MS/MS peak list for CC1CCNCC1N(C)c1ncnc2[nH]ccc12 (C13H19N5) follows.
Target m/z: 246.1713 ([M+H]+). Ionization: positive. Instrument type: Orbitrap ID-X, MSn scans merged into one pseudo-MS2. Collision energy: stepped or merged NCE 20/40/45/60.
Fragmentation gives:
| m/z | rel. int. |
|---|---|
| 42.034 | 2 |
| 56.049 | 13 |
| 64.018 | 6 |
| 68.049 | 4 |
| 69.057 | 2 |
| 69.070 | 8 |
| 70.065 | 3 |
| 81.045 | 3 |
| 93.045 | 3 |
| 98.096 | 29 |
| 105.045 | 3 |
| 107.048 | 13 |
| 118.040 | 11 |
| 132.056 | 3 |
| 134.059 | 7 |
| 149.082 | 61 |
| 173.082 | 11 |
| 246.171 | 100 |
